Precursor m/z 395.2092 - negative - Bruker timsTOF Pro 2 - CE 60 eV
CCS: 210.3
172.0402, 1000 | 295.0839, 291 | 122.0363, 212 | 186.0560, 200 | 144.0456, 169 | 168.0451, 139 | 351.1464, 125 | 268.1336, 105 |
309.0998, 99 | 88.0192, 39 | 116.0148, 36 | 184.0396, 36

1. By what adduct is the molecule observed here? [M-H]-
2. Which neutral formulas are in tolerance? C22H28N4O3 (+0.8 ppm), C19H38ClO4P (-7.9 ppm), C17H26F2N8O (-8.3 ppm); 62 CHNOPSFCl formulas within 10 ppm
3. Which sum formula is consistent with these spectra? C22H28N4O3
4. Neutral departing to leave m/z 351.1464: C3H8
5. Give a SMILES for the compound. CCOc1cc2c(c3[nH]c(C(=O)Nc4cc(C)nn4C(C)(C)C)cc13)OC(C)C2
